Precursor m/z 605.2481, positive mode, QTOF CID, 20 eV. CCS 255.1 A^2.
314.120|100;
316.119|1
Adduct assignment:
[2M+Na]+
Write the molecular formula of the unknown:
C16H21NO2S
PRECURSOR_FORMULA:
C32H42N2NaO4S2+
Note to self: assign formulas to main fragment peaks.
314.120 C16H21NNaO2S+
